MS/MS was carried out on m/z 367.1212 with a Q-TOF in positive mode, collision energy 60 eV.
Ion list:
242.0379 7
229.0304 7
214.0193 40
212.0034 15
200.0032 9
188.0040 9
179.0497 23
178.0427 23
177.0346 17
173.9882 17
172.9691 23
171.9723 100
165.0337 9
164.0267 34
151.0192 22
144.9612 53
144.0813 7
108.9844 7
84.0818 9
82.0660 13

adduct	[M+H]+
candidate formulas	C16H20Cl2N6 (+3.5 ppm), C14H21F3N4S2 (-5.6 ppm), C8H21ClF2N8O2S (-7.0 ppm); 124 CHNOPSFCl formulas within 10 ppm
formula	C16H20Cl2N6
fragments	214.0193 C10H10Cl2N+, 179.0497 C10H10ClN+, 178.0427 C10H9ClN+, 177.0346 C10H8ClN+, 171.9723 C7H4Cl2N+, 164.0267 C9H7ClN+, 151.0192 C8H6ClN+, 144.9612 C6H3Cl2+
groups	tertiary amine, aniline nitrogen, benzene ring, aryl chloride
smiles	Clc1ccc(N2CCCN(Cc3nnnn3C3CC3)CC2)cc1Cl
